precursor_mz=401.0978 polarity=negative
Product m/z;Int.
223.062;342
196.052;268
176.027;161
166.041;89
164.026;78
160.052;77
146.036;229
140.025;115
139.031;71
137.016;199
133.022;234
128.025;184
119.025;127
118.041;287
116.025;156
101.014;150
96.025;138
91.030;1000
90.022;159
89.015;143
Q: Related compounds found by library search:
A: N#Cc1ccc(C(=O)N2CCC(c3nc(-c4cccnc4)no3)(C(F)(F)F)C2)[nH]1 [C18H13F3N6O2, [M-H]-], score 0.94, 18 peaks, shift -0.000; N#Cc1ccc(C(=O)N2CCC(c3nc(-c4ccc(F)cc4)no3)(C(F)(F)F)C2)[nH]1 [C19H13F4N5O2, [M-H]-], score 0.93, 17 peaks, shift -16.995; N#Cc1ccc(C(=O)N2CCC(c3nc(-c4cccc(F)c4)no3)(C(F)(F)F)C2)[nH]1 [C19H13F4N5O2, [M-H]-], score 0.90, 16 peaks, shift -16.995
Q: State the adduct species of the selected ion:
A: [M-H]-
Q: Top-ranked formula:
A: C18H13F3N6O2
Q: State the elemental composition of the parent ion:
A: C18H12F3N6O2-
Q: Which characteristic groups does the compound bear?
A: amide; nitrile; pyridine; pyrrolidine; trifluoromethyl
Q: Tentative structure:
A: N#Cc1ccc(C(=O)N2CCC(c3nc(-c4ccccn4)no3)(C(F)(F)F)C2)[nH]1
Q: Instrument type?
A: Bruker timsTOF Pro 2
Q: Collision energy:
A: 60 eV
Q: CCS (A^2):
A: 187.2
